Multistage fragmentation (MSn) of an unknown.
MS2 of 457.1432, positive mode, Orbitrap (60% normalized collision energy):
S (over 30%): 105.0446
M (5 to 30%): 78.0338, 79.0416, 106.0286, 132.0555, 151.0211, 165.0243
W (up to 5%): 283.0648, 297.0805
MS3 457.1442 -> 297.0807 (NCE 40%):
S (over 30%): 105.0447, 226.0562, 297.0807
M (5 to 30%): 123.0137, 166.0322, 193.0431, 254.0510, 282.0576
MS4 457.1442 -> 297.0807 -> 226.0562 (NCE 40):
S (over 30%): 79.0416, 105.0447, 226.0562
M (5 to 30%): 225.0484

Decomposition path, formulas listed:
C24H21N6O2S+ -(C9H8N2O)-> C15H13N4OS+
1. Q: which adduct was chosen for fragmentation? [M+H]+
2. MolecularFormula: C24H20N6O2S
3. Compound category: Organoheterocyclic compounds > Azoles > Oxadiazoles
4. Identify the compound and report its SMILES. c1cnccc1-c1nnc(SCc2nc(-c3ccc(C)cc3)no2)n1-c1ccc(OC)cc1
5. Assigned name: JW74
